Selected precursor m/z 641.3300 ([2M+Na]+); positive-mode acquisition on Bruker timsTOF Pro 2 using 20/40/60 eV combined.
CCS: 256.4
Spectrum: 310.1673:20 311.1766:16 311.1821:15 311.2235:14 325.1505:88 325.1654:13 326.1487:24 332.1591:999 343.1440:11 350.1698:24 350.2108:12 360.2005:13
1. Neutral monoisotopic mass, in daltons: 309.1689
2. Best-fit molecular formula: C15H23N3O4
3. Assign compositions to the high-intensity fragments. 332.1591 C15H23N3NaO4+
